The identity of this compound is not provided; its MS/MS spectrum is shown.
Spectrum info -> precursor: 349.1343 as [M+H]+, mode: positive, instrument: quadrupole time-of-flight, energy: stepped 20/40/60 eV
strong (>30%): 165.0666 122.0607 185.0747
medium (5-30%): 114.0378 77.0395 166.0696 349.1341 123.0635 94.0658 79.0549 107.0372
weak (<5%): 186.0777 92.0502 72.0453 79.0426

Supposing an [M+H]+ ion, M works out to 349.1343 - 1.0073 = 348.1270 Da.
84 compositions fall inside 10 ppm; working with C16H20N4O3S (+4.1 ppm; RDBE 9).
Given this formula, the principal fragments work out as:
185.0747 C8H13N2OS+, loss of C8H8N2O2
165.0666 C8H9N2O2+, loss of C8H12N2OS
122.0607 C7H8NO+, loss of C9H13N3O2S
114.0378 C5H8NS+, loss of C11H13N3O3
94.0658 C6H8N+, loss of C10H13N3O3S
92.0502 C6H6N+, loss of C10H15N3O3S
79.0426 C5H5N+, loss of C11H16N3O3S
77.0395 C6H5+, loss of C10H16N4O3S
72.0453 C3H6NO+, loss of C13H15N3O2S
Annotated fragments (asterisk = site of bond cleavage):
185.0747 *N1CCOC(c2nc(C)cs2)C1
165.0666 *C(=O)NCc1cccc(OC)n1
122.0607 *Cc1cccc(OC)n1
114.0378 *C(*)c1nc(C)cs1
Pretty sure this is COc1cccc(CNC(=O)N2CCOC(c3nc(C)cs3)C2)n1 - formula checks out as C16H20N4O3S.
Stereoisomers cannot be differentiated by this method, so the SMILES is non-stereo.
